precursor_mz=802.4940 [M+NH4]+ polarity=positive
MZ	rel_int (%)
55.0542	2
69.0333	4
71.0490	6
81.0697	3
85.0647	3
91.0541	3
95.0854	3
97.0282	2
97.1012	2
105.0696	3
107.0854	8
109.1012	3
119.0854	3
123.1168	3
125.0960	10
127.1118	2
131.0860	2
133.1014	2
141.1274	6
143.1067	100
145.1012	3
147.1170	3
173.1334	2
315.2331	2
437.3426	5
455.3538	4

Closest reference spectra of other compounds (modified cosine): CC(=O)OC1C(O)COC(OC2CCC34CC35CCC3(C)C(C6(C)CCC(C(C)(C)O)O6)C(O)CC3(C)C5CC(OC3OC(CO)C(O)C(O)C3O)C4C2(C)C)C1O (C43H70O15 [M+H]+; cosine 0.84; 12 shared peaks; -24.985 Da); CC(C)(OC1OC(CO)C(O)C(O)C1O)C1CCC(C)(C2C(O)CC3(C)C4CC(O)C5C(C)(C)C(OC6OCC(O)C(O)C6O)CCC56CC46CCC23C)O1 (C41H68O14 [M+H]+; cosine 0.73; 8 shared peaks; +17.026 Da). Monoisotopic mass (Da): 784.4609. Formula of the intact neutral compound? C41H68O14. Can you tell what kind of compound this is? Lipids and lipid-like molecules > Steroids and steroid derivatives > Steroidal glycosides. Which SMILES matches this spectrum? CC(C)(O)C1CCC(C)(C2C(O)CC3(C)C4CC(O)C5C(C)(C)C(OC6OCC(O)C(O)C6OC6OC(CO)C(O)C(O)C6O)CCC56CC46CCC23C)O1. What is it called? Astragaloside III. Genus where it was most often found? Astragalus. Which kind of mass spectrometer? Orbitrap ID-X. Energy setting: stepped or merged NCE 15/20/60.
